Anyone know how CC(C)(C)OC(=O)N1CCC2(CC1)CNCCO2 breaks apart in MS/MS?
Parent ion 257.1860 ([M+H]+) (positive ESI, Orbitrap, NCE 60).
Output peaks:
strong (>30%): 96.0803 [C6H10N+]
medium (5-30%): 57.0696 [C4H9+] 67.0538 [C5H7+] 79.0538 [C6H7+] 140.1065 [C8H14NO+]
weak (<5%): 68.0491 [C4H6N+] 81.0568 [C5H7N+] 94.0647 [C6H8N+]
